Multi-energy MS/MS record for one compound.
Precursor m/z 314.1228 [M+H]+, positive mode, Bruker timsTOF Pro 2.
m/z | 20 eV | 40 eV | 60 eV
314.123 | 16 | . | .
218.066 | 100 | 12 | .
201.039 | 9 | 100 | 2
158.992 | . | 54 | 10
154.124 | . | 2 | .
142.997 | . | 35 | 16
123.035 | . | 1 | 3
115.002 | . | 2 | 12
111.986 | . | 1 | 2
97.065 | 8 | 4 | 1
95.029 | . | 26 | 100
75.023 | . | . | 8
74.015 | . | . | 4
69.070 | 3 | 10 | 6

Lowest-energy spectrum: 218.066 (C9H13FNO2S+) on top. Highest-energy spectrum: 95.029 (C6H4F+) on top.
fragments: 218.066 C9H13FNO2S+; 201.039 C9H10FO2S+; 158.992 C6H4FO2S+; 142.997 C6H4FOS+; 115.002 C5H4FS+; 95.029 C6H4F+
formula: C15H20FNO3S
smiles: C1CCC(C(=O)NCCCS(=O)(=O)c2cccc(F)c2)C1
